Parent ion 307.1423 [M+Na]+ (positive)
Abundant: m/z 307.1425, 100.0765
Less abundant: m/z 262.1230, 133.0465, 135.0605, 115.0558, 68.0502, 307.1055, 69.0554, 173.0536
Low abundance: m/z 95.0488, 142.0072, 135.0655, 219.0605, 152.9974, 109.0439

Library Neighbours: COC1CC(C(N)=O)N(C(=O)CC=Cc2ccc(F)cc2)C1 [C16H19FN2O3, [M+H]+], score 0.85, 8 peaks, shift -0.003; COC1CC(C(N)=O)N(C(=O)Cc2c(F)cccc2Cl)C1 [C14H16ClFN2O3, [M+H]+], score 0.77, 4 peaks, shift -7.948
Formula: C17H20N2O2
Smiles: N1(C(=O)c2cccn2C)CCOCC1Cc1ccccc1
Instrument: Bruker timsTOF Pro 2
Collision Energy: stepped 20/40/60 eV
Ccs: 170.8
